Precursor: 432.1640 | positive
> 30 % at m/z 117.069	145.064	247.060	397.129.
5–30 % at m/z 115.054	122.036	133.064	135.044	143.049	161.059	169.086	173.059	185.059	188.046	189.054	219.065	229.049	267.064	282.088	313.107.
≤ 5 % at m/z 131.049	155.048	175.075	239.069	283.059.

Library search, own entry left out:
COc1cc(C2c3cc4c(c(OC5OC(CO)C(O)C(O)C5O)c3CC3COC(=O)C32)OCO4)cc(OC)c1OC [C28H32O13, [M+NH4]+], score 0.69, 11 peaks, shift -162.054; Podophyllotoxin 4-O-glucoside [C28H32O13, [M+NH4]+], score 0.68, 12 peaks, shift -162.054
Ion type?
[M+NH4]+
Mass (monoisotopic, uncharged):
414.1315
Molecular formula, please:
C22H22O8
What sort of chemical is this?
Lignan lactones / Podophyllotoxins
Structure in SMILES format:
C1OC(=O)C2C(c3cc(OC)c(OC)c(OC)c3)c3cc4c(cc3C(O)C12)OCO4
Can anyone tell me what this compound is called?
podophyllotoxin
Taxonomic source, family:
Berberidaceae
Instrument:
Orbitrap ID-X
Energy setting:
merged NCE 15/20/60
